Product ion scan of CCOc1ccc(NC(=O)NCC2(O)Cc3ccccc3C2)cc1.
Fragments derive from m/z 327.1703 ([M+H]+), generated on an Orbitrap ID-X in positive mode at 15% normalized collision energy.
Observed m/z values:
327.170=0.31;
309.160=0.81;
193.097=1.00;
164.107=0.16;
146.096=0.33;
129.070=0.20
